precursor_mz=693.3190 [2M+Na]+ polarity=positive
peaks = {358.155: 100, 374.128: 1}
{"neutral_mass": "335.1645", "formula": "C17H22FN3O3", "precursor_ion": "C34H44F2N6NaO6+", "instrument": "Bruker timsTOF Pro 2", "collision_energy": "40 eV", "ccs": "256.0"}
